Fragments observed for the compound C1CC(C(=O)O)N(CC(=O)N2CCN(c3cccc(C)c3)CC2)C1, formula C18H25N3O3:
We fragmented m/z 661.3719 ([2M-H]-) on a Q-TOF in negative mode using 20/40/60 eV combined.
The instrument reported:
    330.1823: 1000 [C18H24N3O3-]
    154.0516: 101 [C7H8NO3-]
    126.0561: 241 [C6H8NO2-]
    110.0614: 30 [C6H8NO-]
Ion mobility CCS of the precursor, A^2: 253.3
